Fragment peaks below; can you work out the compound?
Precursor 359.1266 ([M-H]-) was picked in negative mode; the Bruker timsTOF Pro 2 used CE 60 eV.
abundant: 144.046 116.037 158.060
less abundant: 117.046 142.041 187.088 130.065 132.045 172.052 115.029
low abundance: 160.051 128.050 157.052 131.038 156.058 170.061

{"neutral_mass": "360.1335", "formula": "C19H16N6O2", "rdbe": "15", "smiles": "c1cc(-n2cnnn2)ccc1C(=O)N1CCC2(C1)C(=O)Nc1ccccc12"}
